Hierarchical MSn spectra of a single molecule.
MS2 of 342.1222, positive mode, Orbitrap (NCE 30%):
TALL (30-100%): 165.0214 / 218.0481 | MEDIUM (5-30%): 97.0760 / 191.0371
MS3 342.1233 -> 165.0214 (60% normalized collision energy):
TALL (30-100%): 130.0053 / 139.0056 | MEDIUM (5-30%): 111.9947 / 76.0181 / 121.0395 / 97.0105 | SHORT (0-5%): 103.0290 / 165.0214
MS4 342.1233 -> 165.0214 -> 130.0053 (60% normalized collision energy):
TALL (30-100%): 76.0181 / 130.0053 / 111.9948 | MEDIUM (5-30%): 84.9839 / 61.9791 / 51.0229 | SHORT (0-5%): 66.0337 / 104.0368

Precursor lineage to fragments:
C16H17ClN7+ -(C8H11N5)-> C8H6ClN2+
1. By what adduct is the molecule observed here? [M+H]+
2. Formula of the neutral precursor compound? C16H16ClN7
3. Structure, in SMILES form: CCc1nccn1Cc1cn(Cc2cn3cc(Cl)ccc3n2)nn1
4. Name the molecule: 1-({6-chloroimidazo[1,2-a]pyridin-2-yl}methyl)-4-[(2-ethyl-1H-imidazol-1-yl)methyl]-1H-1,2,3-triazole
